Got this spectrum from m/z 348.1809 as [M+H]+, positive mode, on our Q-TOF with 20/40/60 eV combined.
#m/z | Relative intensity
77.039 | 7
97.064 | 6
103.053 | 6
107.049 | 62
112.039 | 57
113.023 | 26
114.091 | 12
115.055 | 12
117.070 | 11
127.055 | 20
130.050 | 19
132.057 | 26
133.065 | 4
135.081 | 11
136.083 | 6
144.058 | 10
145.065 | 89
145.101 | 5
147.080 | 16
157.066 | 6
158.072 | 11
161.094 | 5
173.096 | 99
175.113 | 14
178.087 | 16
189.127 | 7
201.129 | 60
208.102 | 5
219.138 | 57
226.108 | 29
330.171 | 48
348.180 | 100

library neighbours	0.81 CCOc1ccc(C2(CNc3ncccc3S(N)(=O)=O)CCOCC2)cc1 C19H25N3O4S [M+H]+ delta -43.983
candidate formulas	C19H25NO5 (+1.0 ppm), C20H29NS2 (-1.5 ppm), C12H22FN7O4 (+5.5 ppm), C16H29NO5S (-8.7 ppm); 41 CHNOPSFCl formulas within 10 ppm
formula	C19H25NO5
precursor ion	C19H26NO5+
fragments	219.138 C14H19O2+, 201.129 C14H17O+, 173.096 C12H13O+, 145.065 C10H9O+, 107.049 C7H7O+
smiles	CCOc1ccc(C2(CNC(=O)C3CC3C(=O)O)CCOCC2)cc1
